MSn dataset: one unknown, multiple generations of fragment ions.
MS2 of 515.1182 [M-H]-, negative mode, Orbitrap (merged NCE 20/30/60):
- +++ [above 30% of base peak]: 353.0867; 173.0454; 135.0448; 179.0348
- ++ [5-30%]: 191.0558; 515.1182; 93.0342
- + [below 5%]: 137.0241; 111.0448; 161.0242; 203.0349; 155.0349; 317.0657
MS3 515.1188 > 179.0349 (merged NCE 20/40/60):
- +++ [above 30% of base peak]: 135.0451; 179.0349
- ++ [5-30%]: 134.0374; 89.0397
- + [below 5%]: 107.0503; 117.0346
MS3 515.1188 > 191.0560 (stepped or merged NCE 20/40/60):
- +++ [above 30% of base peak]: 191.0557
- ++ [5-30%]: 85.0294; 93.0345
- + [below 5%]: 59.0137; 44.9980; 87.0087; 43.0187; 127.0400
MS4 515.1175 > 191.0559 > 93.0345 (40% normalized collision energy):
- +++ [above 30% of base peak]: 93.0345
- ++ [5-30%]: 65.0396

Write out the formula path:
C25H23O12- -(C16H16O8)-> C9H7O4-
C25H23O12- -(C18H12O6)-> C7H11O6- -(CH6O5)-> C6H5O-
Predicted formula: C25H24O12
Chemical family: Organooxygen compounds / Alcohols and polyols
Pathway, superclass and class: Shikimates and Phenylpropanoids > Phenylpropanoids (C6-C3) > Cinnamic acids and derivatives
Canonical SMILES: O=C(C=Cc1ccc(O)c(O)c1)OC1CC(O)(C(=O)O)CC(O)C1OC(=O)C=Cc1ccc(O)c(O)c1
Natural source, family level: Asteraceae
